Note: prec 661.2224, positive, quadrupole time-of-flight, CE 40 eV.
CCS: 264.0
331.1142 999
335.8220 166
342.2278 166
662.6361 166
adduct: [2M+H]+
neutral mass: 330.1072
formula: C14H22N2O3S2
fragments: 331.1142 C14H23N2O3S2+
